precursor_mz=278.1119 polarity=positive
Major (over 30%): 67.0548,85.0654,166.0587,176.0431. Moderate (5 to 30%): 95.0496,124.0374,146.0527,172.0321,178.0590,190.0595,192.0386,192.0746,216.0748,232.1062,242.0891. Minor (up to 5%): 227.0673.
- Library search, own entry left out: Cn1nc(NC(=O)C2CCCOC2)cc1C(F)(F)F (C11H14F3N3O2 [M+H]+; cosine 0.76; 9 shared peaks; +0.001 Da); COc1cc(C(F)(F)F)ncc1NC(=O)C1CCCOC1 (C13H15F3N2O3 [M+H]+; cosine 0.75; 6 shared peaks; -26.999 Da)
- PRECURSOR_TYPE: [M+H]+
- Identify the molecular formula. C11H14F3N3O2
- PRECURSOR_FORMULA: C11H15F3N3O2+
- Fragment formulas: 176.0431 C6H5F3N3+; 166.0587 C5H7F3N3+; 146.0527 C5H6F2N3+; 85.0654 C5H9O+; 67.0548 C5H7+
- What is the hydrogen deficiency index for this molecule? 5
- Which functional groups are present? amide; pyrazole; trifluoromethyl
- Proposed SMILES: Cn1nc(NC(=O)C2CCOCC2)cc1C(F)(F)F
- Instrument: Bruker timsTOF Pro 2
- Which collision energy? 40 eV
- CCS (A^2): 157.8
